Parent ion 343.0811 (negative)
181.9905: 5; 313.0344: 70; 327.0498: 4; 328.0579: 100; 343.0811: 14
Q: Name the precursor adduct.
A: [M-H]-
Q: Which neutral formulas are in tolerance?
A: C13H18FN4O2PS (+3.4 ppm), C18H16O7 (-3.6 ppm), C14H12F4N4O2 (-3.7 ppm), C12H20ClF2N2O3P (+4.5 ppm); 54 CHNOPSFCl formulas within 5 ppm
Q: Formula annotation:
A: C18H16O7
Q: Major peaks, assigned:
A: 328.0579 C17H12O7-, 327.0498 C17H11O7-, 313.0344 C16H9O7-
Q: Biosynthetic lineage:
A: Shikimates and Phenylpropanoids; Flavonoids; Flavones
Q: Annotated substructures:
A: phenol, methoxy, benzene ring
Q: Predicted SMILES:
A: COc1ccc(-c2cc(=O)c3c(O)c(OC)c(O)cc3o2)cc1OC
Q: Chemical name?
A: Eupatilin
Q: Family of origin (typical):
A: Asteraceae
Q: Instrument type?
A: Orbitrap ID-X
Q: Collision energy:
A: NCE 30%
